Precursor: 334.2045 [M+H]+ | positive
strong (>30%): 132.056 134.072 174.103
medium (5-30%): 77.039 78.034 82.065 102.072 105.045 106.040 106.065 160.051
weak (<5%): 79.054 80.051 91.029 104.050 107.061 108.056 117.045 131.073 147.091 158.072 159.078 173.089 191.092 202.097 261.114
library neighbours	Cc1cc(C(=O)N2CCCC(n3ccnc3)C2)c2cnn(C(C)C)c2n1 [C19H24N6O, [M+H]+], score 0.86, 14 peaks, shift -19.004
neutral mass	333.1965
candidate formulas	C17H24FN5O (+2.2 ppm), C17H32FNS2 (+3.6 ppm), C17H27N5S (-4.5 ppm), C16H32ClN3S (-10.0 ppm); 18 CHNOPSFCl formulas within 10 ppm
formula	C17H24FN5O
precursor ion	C17H25FN5O+
smiles	CNCC1CC(F)CN1C(=O)c1cc(C)nc2c1cnn2C(C)C
instrument	Bruker timsTOF Pro 2
collision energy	60 eV
ccs	189.0
